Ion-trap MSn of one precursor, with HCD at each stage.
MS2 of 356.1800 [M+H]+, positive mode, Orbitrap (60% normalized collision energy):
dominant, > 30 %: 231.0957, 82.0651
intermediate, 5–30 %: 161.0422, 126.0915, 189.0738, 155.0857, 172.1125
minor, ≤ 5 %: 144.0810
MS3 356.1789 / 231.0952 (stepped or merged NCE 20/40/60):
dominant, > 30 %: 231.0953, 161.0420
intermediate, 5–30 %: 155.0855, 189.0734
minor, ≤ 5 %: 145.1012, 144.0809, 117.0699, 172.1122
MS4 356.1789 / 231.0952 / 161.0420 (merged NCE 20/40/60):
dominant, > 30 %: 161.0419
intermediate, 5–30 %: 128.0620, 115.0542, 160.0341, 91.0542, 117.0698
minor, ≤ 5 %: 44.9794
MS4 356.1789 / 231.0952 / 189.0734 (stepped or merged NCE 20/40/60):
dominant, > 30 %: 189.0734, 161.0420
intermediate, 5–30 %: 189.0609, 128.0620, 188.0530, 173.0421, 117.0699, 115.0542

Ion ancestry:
C20H26N3OS+, minus C7H11NO gives C13H15N2S+, minus CH2N2 gives C12H13S+
Formula: C20H25N3OS
Smiles: c12cc(-c3nc(NC(=O)CCC4CCNC4)sc3C)ccc1CCC2
